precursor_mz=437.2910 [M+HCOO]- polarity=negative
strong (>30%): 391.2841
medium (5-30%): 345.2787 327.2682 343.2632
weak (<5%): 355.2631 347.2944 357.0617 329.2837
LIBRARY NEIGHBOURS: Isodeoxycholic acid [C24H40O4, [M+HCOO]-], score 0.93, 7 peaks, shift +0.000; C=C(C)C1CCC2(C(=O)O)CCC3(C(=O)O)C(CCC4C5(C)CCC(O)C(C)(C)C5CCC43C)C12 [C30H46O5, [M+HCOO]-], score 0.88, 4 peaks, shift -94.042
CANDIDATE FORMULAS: C24H40O4 (+0.4 ppm), C17H40N6O2S (-1.4 ppm), C15H34F2N10 (-2.0 ppm), C25H36N4 (-3.1 ppm); 11 CHNOPSFCl formulas within 5 ppm
FORMULA: C24H40O4
PRECURSOR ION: C25H41O6-
FRAGMENTS: 391.2841 C24H39O4-, 355.2631 C24H35O2-, 347.2944 C23H39O2-, 345.2787 C23H37O2-, 343.2632 C23H35O2-, 327.2682 C23H35O-
NP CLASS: Terpenoids / Steroids
GROUPS: carboxylic acid, alcohol, steroid-type tetracycle
SMILES: CC(CCC(=O)O)C1CCC2C3CCC4CC(O)CCC4(C)C3CC(O)C12C
NAME: Deoxycholic acid
INSTRUMENT: Orbitrap ID-X
COLLISION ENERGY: NCE 15/20/60 merged
